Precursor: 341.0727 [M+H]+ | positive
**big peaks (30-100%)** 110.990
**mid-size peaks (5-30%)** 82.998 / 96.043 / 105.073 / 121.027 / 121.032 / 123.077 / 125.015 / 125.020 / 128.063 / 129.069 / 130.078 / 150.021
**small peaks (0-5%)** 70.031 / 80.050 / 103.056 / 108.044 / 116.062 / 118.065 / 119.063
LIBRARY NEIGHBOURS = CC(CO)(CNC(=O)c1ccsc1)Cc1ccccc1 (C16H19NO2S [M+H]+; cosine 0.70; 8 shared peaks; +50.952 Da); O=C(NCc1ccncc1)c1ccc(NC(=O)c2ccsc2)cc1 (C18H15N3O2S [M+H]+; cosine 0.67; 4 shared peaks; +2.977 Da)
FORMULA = C15H17ClN2O3S
PRECURSOR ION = C15H18ClN2O3S+
FRAGMENTS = 130.078 C10H10+, 129.069 C10H9+, 128.063 C10H8+, 125.015 C7H6Cl+, 116.062 C9H8+, 103.056 C8H7+, 96.043 C5H6NO+, 80.050 C5H6N+
DIAGNOSTIC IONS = 125.015 = chlorobenzyl
SMILES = Cc1conc1CS(=O)(=O)N1CCCC1c1ccc(Cl)cc1
NAME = 3-({[2-(4-chlorophenyl)pyrrolidin-1-yl]sulfonyl}methyl)-4-methyl-1,2-oxazole
INSTRUMENT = Bruker timsTOF Pro 2
COLLISION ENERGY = 60 eV
CCS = 179.0
